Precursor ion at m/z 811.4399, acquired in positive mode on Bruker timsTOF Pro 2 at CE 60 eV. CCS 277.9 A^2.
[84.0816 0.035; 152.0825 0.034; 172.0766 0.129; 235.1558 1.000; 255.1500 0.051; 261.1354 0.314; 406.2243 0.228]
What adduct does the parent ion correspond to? [2M+H]+. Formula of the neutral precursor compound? C23H27N5O2. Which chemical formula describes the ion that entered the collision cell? C46H55N10O4+. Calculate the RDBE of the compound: 13. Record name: 5-(azetidin-1-yl)-2-[1-(4,6-dimethyl-1H-indole-2-carbonyl)piperidin-3-yl]-2,3-dihydropyridazin-3-one. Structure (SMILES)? Cc1cc(C)c2cc(C(=O)N3CCCC(n4ncc(N5CCC5)cc4=O)C3)[nH]c2c1.
